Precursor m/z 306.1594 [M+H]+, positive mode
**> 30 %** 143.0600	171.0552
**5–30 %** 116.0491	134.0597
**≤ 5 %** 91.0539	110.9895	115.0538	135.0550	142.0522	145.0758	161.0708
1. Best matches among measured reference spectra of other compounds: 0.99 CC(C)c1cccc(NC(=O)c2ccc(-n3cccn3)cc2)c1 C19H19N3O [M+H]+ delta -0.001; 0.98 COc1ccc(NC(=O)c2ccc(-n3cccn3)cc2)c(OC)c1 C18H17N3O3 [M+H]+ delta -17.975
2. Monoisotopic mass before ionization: 305.1528
3. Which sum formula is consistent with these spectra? C19H19N3O
4. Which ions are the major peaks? 171.0552 C10H7N2O+; 143.0600 C9H7N2+; 142.0522 C9H6N2+; 134.0597 C8H8NO+; 116.0491 C8H6N+
5. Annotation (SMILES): CCc1cccc(C)c1NC(=O)c1ccc(-n2cccn2)cc1
6. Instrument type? Orbitrap ID-X
7. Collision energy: 60% (normalized)
